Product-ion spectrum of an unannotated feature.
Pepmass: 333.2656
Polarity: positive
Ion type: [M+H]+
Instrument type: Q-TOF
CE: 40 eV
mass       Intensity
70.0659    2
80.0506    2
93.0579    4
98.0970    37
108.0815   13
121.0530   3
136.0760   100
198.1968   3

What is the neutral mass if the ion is [M+H]+? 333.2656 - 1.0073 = 332.2583 Da.
Of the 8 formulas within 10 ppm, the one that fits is C19H32N4O (+2.1 ppm, RDBE 6).
Product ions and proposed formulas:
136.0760 C8H10NO+, loss of C11H23N3
108.0815 C7H10N+, loss of C12H23N3O
98.0970 C6H12N+, loss of C13H21N3O
93.0579 C6H7N+, loss of C13H26N3O
Proposed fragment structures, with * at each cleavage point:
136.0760 *C(=O)c1cc[nH]c1C(C)C
108.0815 *c1cc[nH]c1C(C)C
98.0970 *C1CCN(C)CC1
Taken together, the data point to 2-methyl-1-(1-methylpiperidin-4-yl)-4-[2-(propan-2-yl)-1H-pyrrole-3-carbonyl]piperazine (C19H32N4O; CC(C)c1[nH]ccc1C(=O)N1CCN(C2CCN(C)CC2)C(C)C1).
